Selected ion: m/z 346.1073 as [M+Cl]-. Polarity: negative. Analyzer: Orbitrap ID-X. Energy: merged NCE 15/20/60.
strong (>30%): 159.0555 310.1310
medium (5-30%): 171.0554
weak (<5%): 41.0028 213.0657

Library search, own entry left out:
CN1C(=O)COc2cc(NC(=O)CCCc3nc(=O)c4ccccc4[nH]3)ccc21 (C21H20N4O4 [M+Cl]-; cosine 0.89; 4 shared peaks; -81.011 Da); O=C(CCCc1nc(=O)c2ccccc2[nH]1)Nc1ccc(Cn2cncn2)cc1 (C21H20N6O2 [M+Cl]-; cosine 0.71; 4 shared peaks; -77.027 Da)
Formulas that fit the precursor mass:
C16H17N5O2 (-1.0 ppm), C11H17F4N5O (+3.1 ppm), C15H21NO6 (+3.3 ppm), C13H23F2NO3S (+3.9 ppm); 14 CHNOPSFCl formulas within 5 ppm
Which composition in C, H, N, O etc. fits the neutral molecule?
C16H17N5O2
What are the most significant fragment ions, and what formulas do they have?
310.1310 C16H16N5O2-
Substructures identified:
amide, benzene ring, pyrazole, pyrimidine
Best-matching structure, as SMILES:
Cn1cc(NC(=O)CCCc2nc(=O)c3ccccc3[nH]2)cn1
